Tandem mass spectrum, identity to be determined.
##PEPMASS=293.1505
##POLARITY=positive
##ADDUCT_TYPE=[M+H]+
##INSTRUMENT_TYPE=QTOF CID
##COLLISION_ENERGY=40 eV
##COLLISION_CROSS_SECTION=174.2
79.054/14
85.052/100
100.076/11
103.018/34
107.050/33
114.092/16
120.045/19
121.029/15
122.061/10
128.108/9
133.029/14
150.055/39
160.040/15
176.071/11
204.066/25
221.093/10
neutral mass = 292.1423
formula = C15H20N2O4
rdbe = 7
groups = amide; benzene ring
name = 4-[2-(5-methyl-1,4-oxazepan-4-yl)-2-oxoethoxy]benzamide
smiles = C1CN(C(=O)COc2ccc(C(N)=O)cc2)C(C)CCO1
